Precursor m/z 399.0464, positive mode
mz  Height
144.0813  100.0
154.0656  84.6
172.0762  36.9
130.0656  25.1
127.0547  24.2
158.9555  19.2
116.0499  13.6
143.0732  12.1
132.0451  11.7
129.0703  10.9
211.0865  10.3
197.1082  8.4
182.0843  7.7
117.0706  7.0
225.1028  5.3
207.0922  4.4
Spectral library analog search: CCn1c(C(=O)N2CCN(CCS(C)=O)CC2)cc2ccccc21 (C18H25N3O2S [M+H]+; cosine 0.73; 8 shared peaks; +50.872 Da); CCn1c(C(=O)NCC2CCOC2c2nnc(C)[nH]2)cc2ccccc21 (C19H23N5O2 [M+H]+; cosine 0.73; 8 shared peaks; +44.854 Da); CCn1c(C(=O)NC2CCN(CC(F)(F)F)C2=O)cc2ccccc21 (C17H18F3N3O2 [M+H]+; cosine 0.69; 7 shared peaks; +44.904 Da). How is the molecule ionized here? [M+H]+. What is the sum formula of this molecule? C18H15BrN4O2. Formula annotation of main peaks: 172.0762 C11H10NO+; 154.0656 C11H8N+; 144.0813 C10H10N+. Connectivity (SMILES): O=C(c1cc(Cn2cc(Br)cn2)on1)N1CC2(CC2)c2ccccc21. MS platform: Bruker timsTOF Pro 2. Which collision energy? 40 eV. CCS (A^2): 188.7.
